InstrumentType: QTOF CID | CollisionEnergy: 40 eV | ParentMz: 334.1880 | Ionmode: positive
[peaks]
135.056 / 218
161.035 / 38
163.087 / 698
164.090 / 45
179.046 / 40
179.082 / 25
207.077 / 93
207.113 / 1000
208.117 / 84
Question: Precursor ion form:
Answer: [M+H]+
Question: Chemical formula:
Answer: C16H23N5O3
Question: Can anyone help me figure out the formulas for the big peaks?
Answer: 207.113 C11H15N2O2+, 163.087 C9H11N2O+, 135.056 C7H7N2O+
Question: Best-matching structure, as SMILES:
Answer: n1oc(CN(C)C(=O)c2nn(CC)c3c2CC(C)OC3C)nc1C
